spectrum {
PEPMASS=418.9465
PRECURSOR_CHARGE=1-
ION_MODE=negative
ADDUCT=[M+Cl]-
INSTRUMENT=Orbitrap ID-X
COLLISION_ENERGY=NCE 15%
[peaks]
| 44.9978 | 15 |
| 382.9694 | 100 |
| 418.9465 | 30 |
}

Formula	C14H13BrN2O4S
Fragments	382.9694 C14H12BrN2O4S-
Smiles	O=C(Nc1cccc(N2CCCS2(=O)=O)c1)c1ccc(Br)o1
